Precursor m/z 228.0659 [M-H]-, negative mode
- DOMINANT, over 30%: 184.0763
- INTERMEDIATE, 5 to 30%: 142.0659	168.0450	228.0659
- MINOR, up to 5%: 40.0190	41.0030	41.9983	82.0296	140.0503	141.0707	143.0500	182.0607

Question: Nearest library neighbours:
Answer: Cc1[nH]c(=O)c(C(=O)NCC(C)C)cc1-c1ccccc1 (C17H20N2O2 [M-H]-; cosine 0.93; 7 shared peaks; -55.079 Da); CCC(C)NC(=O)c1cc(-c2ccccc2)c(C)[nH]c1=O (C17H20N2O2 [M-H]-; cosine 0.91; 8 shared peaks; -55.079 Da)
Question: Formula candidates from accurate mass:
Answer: C7H12N5O2P (+1.4 ppm), C11H13F2NS (-2.2 ppm), C13H11NO3 (-3.1 ppm), C6H8FN7O2 (+3.6 ppm), C5H13ClFN5O2 (-4.4 ppm); 7 CHNOPSFCl formulas within 5 ppm
Question: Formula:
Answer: C13H11NO3
Question: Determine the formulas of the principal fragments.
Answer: 184.0763 C12H10NO-, 168.0450 C11H6NO-, 142.0659 C10H8N-, 41.9983 CNO-
Question: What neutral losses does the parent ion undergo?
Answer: CO2 (carbon dioxide) to 184.0763
Question: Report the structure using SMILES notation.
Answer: Cc1[nH]c(=O)c(C(=O)O)cc1-c1ccccc1
Question: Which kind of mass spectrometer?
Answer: Orbitrap ID-X, MSn scans merged into one pseudo-MS2
Question: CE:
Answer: merged NCE 20/30/40/60
